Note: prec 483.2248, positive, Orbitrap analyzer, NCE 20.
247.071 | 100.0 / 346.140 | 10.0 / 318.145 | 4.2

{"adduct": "[M+H]+", "candidate_formulas": "C19H36Cl2N6O4 (0.0 ppm), C15H37ClFN6O6P (-2.0 ppm), C25H30N4O6 (+2.1 ppm), C16H37Cl2FN6O5 (-2.3 ppm); 120 CHNOPSFCl formulas within 5 ppm", "formula": "C25H30N4O6", "precursor_ion": "C25H31N4O6+", "smiles": "COc1cc2ncn(CC(=O)NC(C(=O)NCCc3ccc(O)cc3)C(C)C)c(=O)c2cc1OC"}
